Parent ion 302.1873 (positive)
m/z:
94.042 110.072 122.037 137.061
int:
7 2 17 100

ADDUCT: [M+H]+
FORMULA: C17H23N3O2
FRAGMENTS: 137.061 C8H9O2+
SMILES: COc1ccc(CNc2cnn(C3CCCC3)c2C)cc1O
INSTRUMENT: Bruker timsTOF Pro 2
COLLISION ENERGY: 40 eV
CCS: 173.9
